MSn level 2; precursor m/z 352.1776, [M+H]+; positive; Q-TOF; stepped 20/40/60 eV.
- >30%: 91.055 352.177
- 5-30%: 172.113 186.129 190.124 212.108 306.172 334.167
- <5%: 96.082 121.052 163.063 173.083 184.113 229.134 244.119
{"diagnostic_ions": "91.055 = benzyl/tropylium", "formula": "C19H21N5O2", "smiles": "c1cnc(-c2noc(CC3(O)CCCN(Cc4ccccc4)C3)n2)nc1", "name": "1-benzyl-3-{[3-(pyrimidin-2-yl)-1,2,4-oxadiazol-5-yl]methyl}piperidin-3-ol"}
